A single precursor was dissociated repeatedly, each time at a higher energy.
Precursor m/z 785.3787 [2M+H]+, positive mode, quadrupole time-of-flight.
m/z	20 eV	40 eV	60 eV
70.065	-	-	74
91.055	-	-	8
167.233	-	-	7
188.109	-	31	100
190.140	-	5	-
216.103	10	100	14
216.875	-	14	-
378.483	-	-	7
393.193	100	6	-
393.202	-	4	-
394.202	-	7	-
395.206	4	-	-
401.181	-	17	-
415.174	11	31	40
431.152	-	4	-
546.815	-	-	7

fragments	393.193 C22H25N4O3+; 216.103 C13H14NO2+; 70.065 C4H8N+
formula	C22H24N4O3
smiles	O=C(Nc1cccc(N2CCNC2=O)c1)C1CCCN1C(=O)Cc1ccccc1
